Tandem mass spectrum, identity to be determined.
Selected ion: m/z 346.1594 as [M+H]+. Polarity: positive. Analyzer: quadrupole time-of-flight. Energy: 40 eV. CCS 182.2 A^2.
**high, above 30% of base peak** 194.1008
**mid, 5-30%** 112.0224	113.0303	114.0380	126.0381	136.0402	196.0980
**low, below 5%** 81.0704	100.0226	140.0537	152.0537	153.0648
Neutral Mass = 345.1511
Precursor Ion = C18H24N3O2S+
Fragments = 194.1008 C11H16NS+; 136.0402 C7H6NO2+; 126.0381 C6H8NS+; 113.0303 C5H7NS+; 112.0224 C5H6NS+
Formula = C18H23N3O2S
Rdbe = 9
Groups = amide; pyridine; thiazole
Smiles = Cc1csc(C2(NC(=O)c3c[nH]c(C)cc3=O)CCCCCC2)n1
